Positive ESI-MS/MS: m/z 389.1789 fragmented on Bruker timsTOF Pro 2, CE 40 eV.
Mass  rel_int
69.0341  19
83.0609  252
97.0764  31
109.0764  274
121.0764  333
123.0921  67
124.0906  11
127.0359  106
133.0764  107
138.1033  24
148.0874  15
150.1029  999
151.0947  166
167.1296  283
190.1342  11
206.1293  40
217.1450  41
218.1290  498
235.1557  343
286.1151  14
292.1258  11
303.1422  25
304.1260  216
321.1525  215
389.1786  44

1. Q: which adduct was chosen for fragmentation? [M+H]+
2. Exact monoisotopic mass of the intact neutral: 388.1711
3. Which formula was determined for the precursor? C20H23F2N4O2+
4. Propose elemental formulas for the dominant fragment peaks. 235.1557 C12H19N4O+, 218.1290 C12H16N3O+, 150.1029 C8H12N3+
5. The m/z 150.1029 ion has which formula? C8H12N3+
6. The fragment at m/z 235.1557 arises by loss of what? C8H4F2O
7. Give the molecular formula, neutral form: C20H22F2N4O2
8. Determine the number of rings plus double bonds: 11
9. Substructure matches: amide; benzene ring; pyrrolidine; imidazole; aryl fluoride
10. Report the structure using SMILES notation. Cn1ccnc1C1CN(C(=O)Cc2cc(F)ccc2F)CC1NC(=O)C1CC1
